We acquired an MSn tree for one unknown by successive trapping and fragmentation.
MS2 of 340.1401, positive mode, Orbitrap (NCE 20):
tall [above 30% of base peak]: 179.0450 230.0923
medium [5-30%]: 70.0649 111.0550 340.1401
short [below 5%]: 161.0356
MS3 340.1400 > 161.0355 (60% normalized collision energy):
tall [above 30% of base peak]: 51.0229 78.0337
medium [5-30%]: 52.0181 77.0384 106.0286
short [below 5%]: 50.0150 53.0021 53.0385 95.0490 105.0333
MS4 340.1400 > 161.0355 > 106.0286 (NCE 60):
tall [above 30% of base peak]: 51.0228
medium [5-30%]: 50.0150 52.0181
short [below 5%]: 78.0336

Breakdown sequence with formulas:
C17H18N5O3+ -(C9H13N3O)-> C8H5N2O2+ -(C2HNO)-> C6H4NO+
What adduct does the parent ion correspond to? [M+H]+
Molecular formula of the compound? C17H17N5O3
Predicted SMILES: Cc1nccc(OC2CCN(C(=O)c3cc(-c4ccco4)[nH]n3)C2)n1
